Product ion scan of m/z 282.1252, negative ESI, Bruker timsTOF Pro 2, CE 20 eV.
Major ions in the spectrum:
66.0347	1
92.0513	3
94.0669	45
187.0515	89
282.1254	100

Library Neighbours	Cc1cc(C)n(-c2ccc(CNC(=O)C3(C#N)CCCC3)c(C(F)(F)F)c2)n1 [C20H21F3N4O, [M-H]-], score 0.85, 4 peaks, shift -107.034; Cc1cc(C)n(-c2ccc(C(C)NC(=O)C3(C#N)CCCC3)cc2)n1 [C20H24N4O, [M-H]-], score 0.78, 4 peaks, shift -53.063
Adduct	[M-H]-
Formula	C16H17N3O2
Groups	amide, lactam, nitrile, benzene ring
Smiles	CN1Cc2c(NC(=O)C3(C#N)CCCC3)cccc2C1=O
Name	1-cyano-N-(2-methyl-1-oxo-2,3-dihydro-1H-isoindol-4-yl)cyclopentane-1-carboxamide
